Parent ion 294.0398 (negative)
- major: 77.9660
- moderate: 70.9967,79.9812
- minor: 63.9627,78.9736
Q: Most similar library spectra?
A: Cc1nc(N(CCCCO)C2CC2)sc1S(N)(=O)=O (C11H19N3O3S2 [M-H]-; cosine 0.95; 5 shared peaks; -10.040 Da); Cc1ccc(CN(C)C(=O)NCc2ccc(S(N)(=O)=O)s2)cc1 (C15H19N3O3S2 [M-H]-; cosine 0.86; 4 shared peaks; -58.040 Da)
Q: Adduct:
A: [M-H]-
Q: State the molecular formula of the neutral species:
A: C9H14FN3O3S2
Q: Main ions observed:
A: 79.9812 H2NO2S-; 77.9660 NO2S-; 63.9627 O2S-
Q: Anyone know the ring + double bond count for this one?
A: 4
Q: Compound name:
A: 2-[(2S,4S)-4-fluoro-2-(hydroxymethyl)pyrrolidin-1-yl]-4-methyl-1,3-thiazole-5-sulfonamide
Q: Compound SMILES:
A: Cc1nc(N2CC(F)CC2CO)sc1S(N)(=O)=O
Q: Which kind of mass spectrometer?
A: Bruker timsTOF Pro 2
Q: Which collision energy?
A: 60 eV
Q: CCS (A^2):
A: 165.9
